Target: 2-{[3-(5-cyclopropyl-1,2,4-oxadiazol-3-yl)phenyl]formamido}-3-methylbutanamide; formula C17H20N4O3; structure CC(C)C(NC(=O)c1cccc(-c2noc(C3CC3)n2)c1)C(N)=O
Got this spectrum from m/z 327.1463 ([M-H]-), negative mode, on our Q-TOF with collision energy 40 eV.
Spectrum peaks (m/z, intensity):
98.0129; 11
109.0415; 100
116.0383; 10
117.0457; 7
141.0678; 15
142.0398; 9
171.0436; 24
172.0523; 14
214.0975; 27
215.0581; 33
216.1149; 16
259.1208; 17
Collision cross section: 188.3
